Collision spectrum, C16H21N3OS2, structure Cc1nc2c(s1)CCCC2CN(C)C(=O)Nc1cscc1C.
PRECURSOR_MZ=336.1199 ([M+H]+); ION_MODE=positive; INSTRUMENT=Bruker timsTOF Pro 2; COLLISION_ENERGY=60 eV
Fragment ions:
81.0702 (26)
91.0549 (100)
97.0114 (48)
125.0428 (64)
126.0390 (32)
140.0173 (18)
154.0693 (28)
166.0693 (65)
